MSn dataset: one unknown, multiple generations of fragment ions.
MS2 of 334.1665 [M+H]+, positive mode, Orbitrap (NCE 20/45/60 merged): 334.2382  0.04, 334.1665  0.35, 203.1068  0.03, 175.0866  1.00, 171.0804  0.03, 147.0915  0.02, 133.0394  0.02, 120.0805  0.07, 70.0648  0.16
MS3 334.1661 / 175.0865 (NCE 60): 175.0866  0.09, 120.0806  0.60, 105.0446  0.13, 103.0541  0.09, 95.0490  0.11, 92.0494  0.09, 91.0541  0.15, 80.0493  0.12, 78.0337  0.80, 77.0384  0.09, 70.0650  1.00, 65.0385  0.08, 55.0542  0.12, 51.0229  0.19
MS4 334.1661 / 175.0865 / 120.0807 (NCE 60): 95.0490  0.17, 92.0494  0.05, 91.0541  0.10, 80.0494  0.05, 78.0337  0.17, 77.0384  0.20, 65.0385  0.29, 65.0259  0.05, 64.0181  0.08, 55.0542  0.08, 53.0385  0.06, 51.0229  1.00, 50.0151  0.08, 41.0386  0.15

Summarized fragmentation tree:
C19H20N5O+, minus C9H9N3 gives C10H11N2O+, minus C2HNO gives C8H10N+
- Candidate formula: C19H19N5O
- Proposed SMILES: O=C(Nc1cccc(-c2ccn[nH]2)c1)c1ccc(N2CCCC2)nc1
